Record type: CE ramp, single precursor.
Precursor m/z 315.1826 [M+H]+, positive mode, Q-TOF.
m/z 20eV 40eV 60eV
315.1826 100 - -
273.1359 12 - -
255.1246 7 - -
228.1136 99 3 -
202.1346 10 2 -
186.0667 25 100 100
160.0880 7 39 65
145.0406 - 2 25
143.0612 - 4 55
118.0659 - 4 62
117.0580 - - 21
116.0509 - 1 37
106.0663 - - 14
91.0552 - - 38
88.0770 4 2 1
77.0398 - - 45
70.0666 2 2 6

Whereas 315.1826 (C17H23N4O2+) is the most intense fragment under gentle conditions, 186.0667 (C10H8N3O+) prevails under harsh ones.
- Fragment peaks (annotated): 273.1359 C14H17N4O2+, 228.1136 C13H14N3O+, 186.0667 C10H8N3O+, 160.0880 C9H10N3+, 143.0612 C9H7N2+, 77.0398 C6H5+
- Formula: C17H22N4O2
- Which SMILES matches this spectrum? CC(C)n1nc(-c2ccccc2)cc1NC(=O)NC1(CO)CC1
